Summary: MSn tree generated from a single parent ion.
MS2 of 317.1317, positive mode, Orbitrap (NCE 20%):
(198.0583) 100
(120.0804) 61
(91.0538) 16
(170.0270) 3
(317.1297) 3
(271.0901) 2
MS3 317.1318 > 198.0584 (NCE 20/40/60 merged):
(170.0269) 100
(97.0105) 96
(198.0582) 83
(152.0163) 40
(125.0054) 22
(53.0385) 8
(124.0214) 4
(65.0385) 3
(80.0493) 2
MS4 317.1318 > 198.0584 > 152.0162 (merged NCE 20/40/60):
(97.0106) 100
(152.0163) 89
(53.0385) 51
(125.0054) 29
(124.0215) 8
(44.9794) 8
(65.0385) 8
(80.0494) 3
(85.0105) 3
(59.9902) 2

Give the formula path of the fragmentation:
C17H21N2O2S+ -(C8H9N)-> C9H12NO2S+ -(C2H6O)-> C7H6NOS+
1. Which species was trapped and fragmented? [M+H]+
2. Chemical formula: C17H20N2O2S
3. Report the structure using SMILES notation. CCOC(=O)c1c(N)sc2c1CCN(Cc1ccccc1)C2
4. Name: Tinoridine
